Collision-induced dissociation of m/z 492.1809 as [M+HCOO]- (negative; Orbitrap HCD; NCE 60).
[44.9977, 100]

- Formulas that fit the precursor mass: C22H29N3O5S (-0.2 ppm), C19H33ClF3NO3S (+1.2 ppm), C17H30ClN7O3S (+1.7 ppm), C15H23F6N7O2 (+2.1 ppm); 83 CHNOPSFCl formulas within 5 ppm
- State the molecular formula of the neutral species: C22H29N3O5S
- Functional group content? amide; lactam; sulfonamide; benzene ring; piperidine; morpholine; pyrrolidine
- Molecular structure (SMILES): c12cc(S(=O)(=O)N3C4CCC3CC3(C4)CN(C)C(=O)C(C)O3)ccc1N(C(C)=O)CC2
